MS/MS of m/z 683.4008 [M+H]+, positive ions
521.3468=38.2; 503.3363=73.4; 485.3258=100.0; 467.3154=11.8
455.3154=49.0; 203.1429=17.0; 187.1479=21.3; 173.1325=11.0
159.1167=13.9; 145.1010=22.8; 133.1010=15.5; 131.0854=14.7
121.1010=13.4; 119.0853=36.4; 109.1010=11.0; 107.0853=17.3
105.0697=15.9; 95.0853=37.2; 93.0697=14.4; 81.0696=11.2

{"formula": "C36H58O12", "rdbe": "8", "smiles": "C12(C)CCC3C(C)(CC(O)C(OC4OC(CO)C(O)C(O)C4O)C3(CO)CO)C1CC=C1C3CC(C)(C)CCC3(C(=O)O)C(O)CC12C", "instrument": "Orbitrap ID-X, MSn scans merged into one pseudo-MS2", "collision_energy": "stepped or merged NCE 15/20/40/60"}
